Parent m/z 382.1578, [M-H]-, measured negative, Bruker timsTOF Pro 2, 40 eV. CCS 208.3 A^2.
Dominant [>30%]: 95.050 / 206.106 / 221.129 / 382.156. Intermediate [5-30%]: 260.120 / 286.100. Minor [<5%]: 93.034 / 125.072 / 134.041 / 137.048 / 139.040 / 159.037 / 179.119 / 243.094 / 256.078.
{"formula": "C21H22FN3O3", "smiles": "Cc1cc(C(=O)NC2CCN(C(=O)c3c[nH]c4cc(F)ccc34)CC2)c(C)o1"}
